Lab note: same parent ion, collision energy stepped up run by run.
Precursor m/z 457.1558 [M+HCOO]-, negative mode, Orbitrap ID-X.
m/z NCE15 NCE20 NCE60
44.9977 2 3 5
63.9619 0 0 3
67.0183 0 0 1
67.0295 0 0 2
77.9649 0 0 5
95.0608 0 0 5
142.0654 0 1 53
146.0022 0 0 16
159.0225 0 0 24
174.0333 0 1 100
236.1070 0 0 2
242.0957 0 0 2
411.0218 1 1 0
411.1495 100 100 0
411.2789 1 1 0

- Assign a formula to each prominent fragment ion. 411.1495 C21H23N4O3S-
- Suggest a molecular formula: C21H24N4O3S
- Translate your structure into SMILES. CCn1cnc(S(=O)(=O)N2CCC(C(=O)Nc3cccc4ccccc34)CC2)c1
- Title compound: 1-[(1-ETHYL-1H-IMIDAZOL-4-YL)SULFONYL]-N-(NAPHTHALEN-1-YL)PIPERIDINE-4-CARBOXAMIDE
